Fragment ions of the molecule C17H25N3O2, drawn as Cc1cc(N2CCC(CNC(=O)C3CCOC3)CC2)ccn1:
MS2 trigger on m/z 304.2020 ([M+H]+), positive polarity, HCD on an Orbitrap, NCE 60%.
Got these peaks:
121.0758; 21 "C7H9N2+" | 122.0834; 45 "C7H10N2+" | 134.0837; 13 "C8H10N2+" | 135.0913; 12 "C8H11N2+" | 147.0914; 11 "C9H11N2+" | 189.1382; 53 "C12H17N2+" | 206.1649; 33 "C12H20N3+" | 304.2021; 100 "C17H26N3O2+"
